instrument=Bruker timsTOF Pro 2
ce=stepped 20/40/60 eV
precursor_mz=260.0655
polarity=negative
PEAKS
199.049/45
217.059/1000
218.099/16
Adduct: [M-H]-
Neutral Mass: 261.0725
Formula: C10H10F3N3O2
Precursor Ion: C10H9F3N3O2-
Neutral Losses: CHNO (isocyanic acid) to 217.059
Smiles: NC(=O)NC(=O)CNc1cccc(C(F)(F)F)c1
